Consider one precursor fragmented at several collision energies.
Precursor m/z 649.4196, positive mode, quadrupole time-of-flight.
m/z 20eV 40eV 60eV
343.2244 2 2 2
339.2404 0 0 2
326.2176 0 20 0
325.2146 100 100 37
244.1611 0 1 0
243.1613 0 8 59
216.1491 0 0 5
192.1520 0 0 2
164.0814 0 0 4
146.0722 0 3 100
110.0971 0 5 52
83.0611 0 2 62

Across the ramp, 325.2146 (C18H25N6+) is the base peak at the low end and 146.0722 (C8H8N3+) at the high end.
Question: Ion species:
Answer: [2M+H]+
Question: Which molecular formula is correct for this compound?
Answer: C18H24N6
Question: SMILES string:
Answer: CN(CC1CCCN(C)C1c1cncn1C)c1ccnc(C#N)c1
